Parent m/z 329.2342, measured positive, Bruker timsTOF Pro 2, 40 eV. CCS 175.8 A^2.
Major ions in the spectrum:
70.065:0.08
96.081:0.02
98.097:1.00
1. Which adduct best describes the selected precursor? [M+H]+
2. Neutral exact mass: 328.2263
3. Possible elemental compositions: C16H29FN4O2 (-1.6 ppm), C19H28N4O (+1.9 ppm), C17H33N2O2P (-3.2 ppm), C14H28F4N4 (+5.8 ppm); 13 CHNOPSFCl formulas within 10 ppm
4. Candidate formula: C19H28N4O
5. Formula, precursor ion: C19H29N4O+
6. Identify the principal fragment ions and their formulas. 98.097 C6H12N+, 70.065 C4H8N+
7. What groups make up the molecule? tertiary amine; nitrile; benzene ring; piperidine; piperazine
8. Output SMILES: CN1CCCC(N2CCN(CCOc3ccccc3C#N)CC2)C1
9. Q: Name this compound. 2-{2-[4-(1-methylpiperidin-3-yl)piperazin-1-yl]ethoxy}benzonitrile
